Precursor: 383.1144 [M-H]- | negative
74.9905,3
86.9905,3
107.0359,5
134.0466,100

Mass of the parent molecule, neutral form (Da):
384.1216
Formula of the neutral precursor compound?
C14H20N6O5S
Key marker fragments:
134.0466 = deprotonated adenine
NPClassifier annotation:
Carbohydrates > Nucleosides > Purine nucleos(t)ides
Putative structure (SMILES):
Nc1ncnc2c1ncn2C1OC(CSCCC(N)C(=O)O)C(O)C1O
State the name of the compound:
S-adenosylhomocysteine
Name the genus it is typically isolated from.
Homo
Instrument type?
Orbitrap ID-X
Energy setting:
NCE 60
